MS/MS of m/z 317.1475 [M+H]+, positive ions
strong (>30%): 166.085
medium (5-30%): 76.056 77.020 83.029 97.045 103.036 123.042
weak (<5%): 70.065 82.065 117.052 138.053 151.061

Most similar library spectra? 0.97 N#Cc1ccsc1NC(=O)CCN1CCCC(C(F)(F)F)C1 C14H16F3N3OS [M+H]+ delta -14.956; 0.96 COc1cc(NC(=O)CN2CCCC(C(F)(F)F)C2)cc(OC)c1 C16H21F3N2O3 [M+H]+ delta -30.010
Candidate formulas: C10H25FN4O2S2 (-0.2 ppm), C15H19F3N2O2 (+1.1 ppm), C14H24ClF3O2 (-4.6 ppm), C8H16F4N8O (+6.0 ppm), C13H18F6N2 (+8.9 ppm); 42 CHNOPSFCl formulas within 10 ppm
Formula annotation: C15H19F3N2O2
Notes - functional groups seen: amide, methoxy, tertiary amine, benzene ring, piperidine, trifluoromethyl
Please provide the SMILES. COc1cccc(NC(=O)CN2CCCC(C(F)(F)F)C2)c1
Instrument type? Bruker timsTOF Pro 2
Which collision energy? 60 eV
Collision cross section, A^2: 172.6
